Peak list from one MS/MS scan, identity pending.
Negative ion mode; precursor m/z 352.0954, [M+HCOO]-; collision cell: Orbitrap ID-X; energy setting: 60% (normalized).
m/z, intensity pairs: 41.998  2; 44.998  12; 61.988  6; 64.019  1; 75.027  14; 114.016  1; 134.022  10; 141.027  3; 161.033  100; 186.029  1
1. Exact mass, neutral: 307.0966
2. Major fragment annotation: 161.033 C6H4F3N2-; 75.027 C3H7S-
3. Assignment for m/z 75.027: C3H7S-
4. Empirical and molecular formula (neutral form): C12H16F3N3OS
5. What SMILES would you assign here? CC(C)SCCNC(=O)Nc1cc(C(F)(F)F)ccn1
